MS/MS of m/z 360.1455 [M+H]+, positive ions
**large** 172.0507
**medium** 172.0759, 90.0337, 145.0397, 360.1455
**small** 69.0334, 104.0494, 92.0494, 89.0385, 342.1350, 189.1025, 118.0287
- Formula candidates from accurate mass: C20H17N5O2 (0.0 ppm), C12H27ClFN5S2 (+0.5 ppm), C12H27ClN3O5P (+1.5 ppm), C17H18FN5O3 (-3.2 ppm); 34 CHNOPSFCl formulas within 5 ppm
- What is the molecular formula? C20H17N5O2
- Structure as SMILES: O=C(NCCc1coc(-c2ccccc2)n1)c1ccccc1-n1cncn1
- Instrument: Orbitrap ID-X
- Which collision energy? NCE 20/30/60 merged
